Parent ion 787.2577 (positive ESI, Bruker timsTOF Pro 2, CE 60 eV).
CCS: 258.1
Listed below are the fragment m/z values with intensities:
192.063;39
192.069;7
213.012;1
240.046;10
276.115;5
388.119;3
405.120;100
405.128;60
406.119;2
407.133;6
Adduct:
[2M+Na]+
Neutral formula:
C18H20F2N2O5
Resolved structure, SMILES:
O=C(O)C1CCC(NC(=O)N2CC3Oc4c(F)ccc(F)c4OC3C2)CC1
